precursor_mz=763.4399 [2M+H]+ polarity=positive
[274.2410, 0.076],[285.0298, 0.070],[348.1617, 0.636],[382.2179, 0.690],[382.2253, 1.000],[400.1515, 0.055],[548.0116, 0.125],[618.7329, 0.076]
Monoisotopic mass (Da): 381.2165. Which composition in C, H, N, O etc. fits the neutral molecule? C21H27N5O2. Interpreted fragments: 382.2253 C21H28N5O2+. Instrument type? Bruker timsTOF Pro 2. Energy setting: 40 eV. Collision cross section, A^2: 255.2.
